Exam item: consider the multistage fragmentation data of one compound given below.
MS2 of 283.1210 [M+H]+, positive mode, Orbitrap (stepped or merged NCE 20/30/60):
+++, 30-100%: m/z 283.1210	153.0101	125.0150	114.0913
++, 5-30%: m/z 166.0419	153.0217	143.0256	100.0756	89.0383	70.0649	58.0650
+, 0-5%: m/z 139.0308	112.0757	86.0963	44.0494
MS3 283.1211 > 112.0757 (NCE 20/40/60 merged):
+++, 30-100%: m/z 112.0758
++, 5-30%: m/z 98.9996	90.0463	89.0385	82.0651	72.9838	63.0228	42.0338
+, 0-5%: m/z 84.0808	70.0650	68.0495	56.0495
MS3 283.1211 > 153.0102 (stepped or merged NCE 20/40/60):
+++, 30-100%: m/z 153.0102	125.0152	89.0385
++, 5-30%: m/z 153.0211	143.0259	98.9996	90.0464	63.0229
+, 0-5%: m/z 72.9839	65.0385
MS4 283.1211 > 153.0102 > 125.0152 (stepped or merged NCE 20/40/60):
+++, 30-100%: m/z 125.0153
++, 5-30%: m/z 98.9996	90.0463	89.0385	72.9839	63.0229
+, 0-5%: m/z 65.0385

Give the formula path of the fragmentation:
C14H20ClN2O2+ -(C8H10ClNO)-> C6H10NO+
C14H20ClN2O2+ -(C6H14N2O)-> C8H6ClO+ -(CO)-> C7H6Cl+
1. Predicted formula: C14H19ClN2O2
2. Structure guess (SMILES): O=C(NCC1CN(C)CCO1)c1ccc(C)c(Cl)c1
